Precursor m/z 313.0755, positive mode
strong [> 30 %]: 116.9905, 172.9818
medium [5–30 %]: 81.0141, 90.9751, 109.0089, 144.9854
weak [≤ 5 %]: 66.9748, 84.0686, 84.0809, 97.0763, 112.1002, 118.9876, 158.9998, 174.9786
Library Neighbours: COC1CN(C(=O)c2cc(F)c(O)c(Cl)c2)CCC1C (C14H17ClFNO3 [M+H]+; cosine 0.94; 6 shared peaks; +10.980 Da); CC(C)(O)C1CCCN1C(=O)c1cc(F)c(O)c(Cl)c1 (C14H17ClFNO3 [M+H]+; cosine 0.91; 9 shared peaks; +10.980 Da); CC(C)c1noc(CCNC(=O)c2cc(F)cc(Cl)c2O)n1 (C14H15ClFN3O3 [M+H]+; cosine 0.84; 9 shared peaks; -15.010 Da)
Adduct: [M+H]+
Neutral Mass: 312.0677
Formula: C14H14ClFN2O3
Fragments: 172.9818 C7H3ClFO2+; 116.9905 C5H3ClF+; 109.0089 C6H2FO+
Groups: amide; lactam; phenol; benzene ring; piperazine; aryl fluoride; aryl chloride
Smiles: O=C(c1cc(F)c(O)c(Cl)c1)N1CCN(C2CC2)C(=O)C1
Instrument: Bruker timsTOF Pro 2
Collision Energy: 60 eV
Ccs: 172.8
